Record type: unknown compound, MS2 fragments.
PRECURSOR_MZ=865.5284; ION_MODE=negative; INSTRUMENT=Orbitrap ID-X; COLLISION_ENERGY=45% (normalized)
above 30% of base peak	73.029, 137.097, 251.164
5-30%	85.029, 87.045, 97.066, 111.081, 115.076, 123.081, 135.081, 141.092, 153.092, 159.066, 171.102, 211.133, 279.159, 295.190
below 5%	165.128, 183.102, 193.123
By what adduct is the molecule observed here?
[M-H]-
What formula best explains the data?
C47H78O14
Anyone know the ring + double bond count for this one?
9
Deduced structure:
COC1CCC(OC2CC(C3(C)CCC4(CC(O)C(C)C(C(C)C=C(C)C(=O)C(C)CC(C)C(=O)O)O4)O3)OC3(OC(C4OC(O)(CO)C(C)CC4C)CC3C)C2C)OC1C
Name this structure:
Dianemycin
